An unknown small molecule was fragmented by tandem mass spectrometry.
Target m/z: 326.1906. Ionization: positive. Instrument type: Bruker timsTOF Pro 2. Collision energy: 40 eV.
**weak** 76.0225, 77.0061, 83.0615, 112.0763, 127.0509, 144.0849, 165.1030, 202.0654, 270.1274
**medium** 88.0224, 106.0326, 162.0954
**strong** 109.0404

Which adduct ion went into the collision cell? [M+H]+. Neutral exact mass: 325.1824. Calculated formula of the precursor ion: C16H28N3O2S+. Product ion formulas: 109.0404 C5H5N2O+, 106.0326 C3H8NOS+, 88.0224 C3H6NS+. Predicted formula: C16H27N3O2S. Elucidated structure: C1CN(C(=O)c2cn(C(C)(C)C)nc2C)CCS(=O)C1(C)C.
